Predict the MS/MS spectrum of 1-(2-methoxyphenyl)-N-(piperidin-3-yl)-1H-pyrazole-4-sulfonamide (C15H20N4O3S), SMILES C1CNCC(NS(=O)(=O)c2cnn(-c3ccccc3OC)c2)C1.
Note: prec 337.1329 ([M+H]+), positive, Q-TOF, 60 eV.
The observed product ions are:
strong (>30%): 84.081
medium (5-30%): 160.065 120.045 134.061
weak (<5%): 115.055 102.047 121.053 82.065 91.055 77.039 107.051 131.062
